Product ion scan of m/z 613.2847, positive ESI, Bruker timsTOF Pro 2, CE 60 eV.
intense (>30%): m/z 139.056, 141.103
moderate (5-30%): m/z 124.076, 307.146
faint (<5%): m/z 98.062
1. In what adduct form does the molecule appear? [2M+H]+
2. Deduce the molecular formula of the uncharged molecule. C16H19FN2O3
3. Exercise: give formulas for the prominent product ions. 307.146 C16H20FN2O3+; 141.103 C7H13N2O+; 139.056 C8H8FO+
4. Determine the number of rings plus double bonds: 8
5. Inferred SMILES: COc1ccc(CC(=O)N2CCCC3C(=O)NCC32)cc1F
